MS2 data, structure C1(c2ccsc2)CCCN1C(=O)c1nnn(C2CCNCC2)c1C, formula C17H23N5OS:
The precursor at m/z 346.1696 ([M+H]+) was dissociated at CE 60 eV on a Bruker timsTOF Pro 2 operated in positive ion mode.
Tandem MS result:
82.0661,83 "C5H8N+" | 84.0814,72 "C5H10N+" | 97.0114,100 "C5H5S+" | 103.0553,23 | 108.0816,34 | 136.0766,42 | 137.0428,44 "C8H9S+" | 138.0378,54 "C7H8NS+"
Collision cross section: 183.3
